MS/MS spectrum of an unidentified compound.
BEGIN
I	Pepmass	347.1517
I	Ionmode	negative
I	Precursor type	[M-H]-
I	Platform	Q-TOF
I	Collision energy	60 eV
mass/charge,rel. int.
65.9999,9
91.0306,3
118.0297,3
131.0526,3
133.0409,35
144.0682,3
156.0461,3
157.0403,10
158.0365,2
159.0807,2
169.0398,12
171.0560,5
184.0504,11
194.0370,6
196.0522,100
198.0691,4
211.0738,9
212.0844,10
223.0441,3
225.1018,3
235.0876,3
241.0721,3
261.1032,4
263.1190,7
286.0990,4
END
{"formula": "C20H20N4O2", "smiles": "CCc1c(C(N)=O)cnn1-c1ccc(NC(=O)c2ccc(C)cc2)cc1"}
